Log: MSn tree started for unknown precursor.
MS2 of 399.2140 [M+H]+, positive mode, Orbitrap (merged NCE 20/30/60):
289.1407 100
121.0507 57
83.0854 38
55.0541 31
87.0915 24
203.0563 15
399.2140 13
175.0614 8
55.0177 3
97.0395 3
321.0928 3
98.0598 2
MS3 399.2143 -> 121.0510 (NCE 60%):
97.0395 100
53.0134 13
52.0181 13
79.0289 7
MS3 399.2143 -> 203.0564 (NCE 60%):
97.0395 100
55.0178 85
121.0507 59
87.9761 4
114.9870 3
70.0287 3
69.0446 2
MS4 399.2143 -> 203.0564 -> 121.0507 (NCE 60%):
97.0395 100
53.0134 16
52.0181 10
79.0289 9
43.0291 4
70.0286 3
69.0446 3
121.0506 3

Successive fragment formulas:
C20H27N6O3+ -(C15H22N2O3)-> C5H5N4+
C20H27N6O3+ -(C11H20N2O)-> C9H7N4O2+ -(C4H2O2)-> C5H5N4+
{"formula": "C20H26N6O3", "smiles": "O=C(CCc1nc(-c2ncccn2)no1)N1CCN(C(=O)C2CCCCC2)CC1"}
